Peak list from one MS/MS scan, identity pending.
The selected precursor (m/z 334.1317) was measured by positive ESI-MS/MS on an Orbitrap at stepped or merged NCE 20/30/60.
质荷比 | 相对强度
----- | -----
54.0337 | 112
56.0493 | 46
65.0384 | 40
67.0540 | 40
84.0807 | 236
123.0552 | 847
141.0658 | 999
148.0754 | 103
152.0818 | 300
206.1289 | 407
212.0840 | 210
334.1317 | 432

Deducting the [M+H]+ adduct from the precursor gives 334.1317 - 1.0073 = 333.1244 Da.
26 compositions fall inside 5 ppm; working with C17H20ClN3O2 (+0.1 ppm; RDBE 9).
Main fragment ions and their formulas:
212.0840 C11H15ClNO+, loss of C6H6N2O
206.1289 C11H16N3O+, loss of C6H5ClO
152.0818 C7H10N3O+, loss of C10H11ClO
148.0754 C9H10NO+, loss of C8H11ClN2O
123.0552 C6H7N2O+, loss of C11H14ClNO
84.0807 C5H10N+, loss of C12H11ClN2O2; tetrahydropyridinium (piperidine type)
54.0337 C3H4N+, loss of C14H17ClN2O2
Assign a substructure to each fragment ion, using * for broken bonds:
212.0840 *N1CCC(Oc2ccccc2Cl)CC1
206.1289 *C1CCN(C(=O)c2n[nH]c(C)c2C)CC1
123.0552 *C(=O)c1n[nH]c(C)c1C
84.0807 *C1CCN(*)CC1
This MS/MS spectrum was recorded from O=C(c1n[nH]c(C)c1C)N1CCC(Oc2ccccc2Cl)CC1, which has the formula C17H20ClN3O2.
